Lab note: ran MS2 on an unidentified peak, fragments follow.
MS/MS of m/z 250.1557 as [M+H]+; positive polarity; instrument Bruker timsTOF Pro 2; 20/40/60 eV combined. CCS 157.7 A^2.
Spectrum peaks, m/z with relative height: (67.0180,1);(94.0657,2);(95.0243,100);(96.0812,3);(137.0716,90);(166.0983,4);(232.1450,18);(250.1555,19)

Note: [M+H]+ assumed; M = 250.1557 - 1.0073 = 249.1484 Da.
5 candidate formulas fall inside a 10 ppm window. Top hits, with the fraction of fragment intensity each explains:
C10H20FN3O3 -1.8 ppm, 10%
C13H19N3O2 +2.8 ppm, 100%
C11H24NO3P -3.8 ppm, 99%
C12H24ClNO2 -4.5 ppm, 97%
C8H20ClN7 +6.2 ppm, 91%
Top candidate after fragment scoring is C13H19N3O2 at +2.8 ppm with RDBE 6.
So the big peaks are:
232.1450 C13H18N3O+, loss of water (H2O)
166.0983 C8H12N3O+, loss of C5H8O
137.0716 C7H9N2O+, loss of C6H11NO
96.0812 C6H10N+, loss of C7H10N2O2
95.0243 C4H3N2O+, loss of C9H17NO
Product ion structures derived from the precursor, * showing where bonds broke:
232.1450 *C1CN(C(=O)c2ccn(C(C)C)n2)CC12CC2
137.0716 *C(=O)c1ccn(C(C)C)n1
96.0812 *C1CN(*)CC12CC2
95.0243 *C(=O)c1ccn(*)n1
Compound: 5-[1-(propan-2-yl)-1H-pyrazole-3-carbonyl]-5-azaspiro[2.4]heptan-7-ol. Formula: C13H19N3O2. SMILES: CC(C)n1ccc(C(=O)N2CC(O)C3(CC3)C2)n1.
